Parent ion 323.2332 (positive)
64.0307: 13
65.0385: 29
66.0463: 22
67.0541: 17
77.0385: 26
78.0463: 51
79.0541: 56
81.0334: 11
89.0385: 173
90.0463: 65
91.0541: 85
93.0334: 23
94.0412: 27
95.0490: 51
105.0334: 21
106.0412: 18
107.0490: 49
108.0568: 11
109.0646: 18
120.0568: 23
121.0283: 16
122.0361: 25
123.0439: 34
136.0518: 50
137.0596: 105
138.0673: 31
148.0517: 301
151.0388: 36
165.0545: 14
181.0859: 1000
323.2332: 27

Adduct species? [M+H]+
Candidate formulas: C18H30N2O3 (+0.9 ppm), C16H32F2N2S (+1.5 ppm), C16H35O4P (-4.3 ppm), C17H35ClO3 (-4.8 ppm); 8 CHNOPSFCl formulas within 5 ppm
What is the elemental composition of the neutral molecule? C18H30N2O3
Main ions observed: 181.0859 C10H13O3+; 148.0517 C9H8O2+; 137.0596 C8H9O2+; 91.0541 C7H7+; 89.0385 C7H5+
Suggested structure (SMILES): CCC(C)N1CCN(Cc2cc(OC)c(OC)c(OC)c2)CC1
Which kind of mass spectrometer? Orbitrap ID-X, MSn scans merged into one pseudo-MS2
Which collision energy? NCE 15/20/30/40/60 merged
